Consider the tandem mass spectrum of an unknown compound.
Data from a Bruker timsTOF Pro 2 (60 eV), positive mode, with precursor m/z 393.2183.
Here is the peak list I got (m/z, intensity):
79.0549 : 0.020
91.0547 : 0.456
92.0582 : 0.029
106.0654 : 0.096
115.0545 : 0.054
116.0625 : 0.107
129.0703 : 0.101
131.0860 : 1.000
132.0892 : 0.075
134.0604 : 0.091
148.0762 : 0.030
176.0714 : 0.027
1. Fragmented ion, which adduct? [M+H]+
2. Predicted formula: C24H28N2O3
3. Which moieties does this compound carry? amide, benzene ring, morpholine
4. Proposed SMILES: Cc1c(NC(=O)CC2CCCc3ccccc32)cccc1C(=O)N1CCOCC1
